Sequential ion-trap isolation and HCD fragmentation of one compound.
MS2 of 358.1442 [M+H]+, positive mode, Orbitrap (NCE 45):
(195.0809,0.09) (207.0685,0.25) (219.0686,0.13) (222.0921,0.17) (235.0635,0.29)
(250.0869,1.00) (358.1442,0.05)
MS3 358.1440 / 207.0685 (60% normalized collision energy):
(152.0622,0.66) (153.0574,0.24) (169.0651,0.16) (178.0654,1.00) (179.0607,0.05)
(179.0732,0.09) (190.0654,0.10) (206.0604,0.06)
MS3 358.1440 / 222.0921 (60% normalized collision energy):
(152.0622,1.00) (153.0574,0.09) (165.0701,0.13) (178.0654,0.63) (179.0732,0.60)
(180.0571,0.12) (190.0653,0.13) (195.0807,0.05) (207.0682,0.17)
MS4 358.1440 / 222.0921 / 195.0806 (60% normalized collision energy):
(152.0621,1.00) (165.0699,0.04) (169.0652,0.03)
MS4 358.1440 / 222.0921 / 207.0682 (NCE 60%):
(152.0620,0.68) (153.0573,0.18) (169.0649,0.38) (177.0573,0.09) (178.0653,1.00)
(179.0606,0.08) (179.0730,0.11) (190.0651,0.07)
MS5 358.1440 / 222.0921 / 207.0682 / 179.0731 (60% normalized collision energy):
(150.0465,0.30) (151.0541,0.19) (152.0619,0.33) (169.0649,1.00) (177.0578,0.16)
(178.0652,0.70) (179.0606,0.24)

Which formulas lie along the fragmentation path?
C23H20NO3+, minus C9H11O2 gives C14H9NO+
C23H20NO3+, minus C8H8O2 gives C15H12NO+, minus CHN gives C14H11O+
C23H20NO3+, minus C8H8O2 gives C15H12NO+, minus CH3 gives C14H9NO+, minus CO gives C13H9N+
formula: C23H19NO3
smiles: COc1ccc(C(=C2C(=O)Nc3ccccc32)c2ccc(OC)cc2)cc1
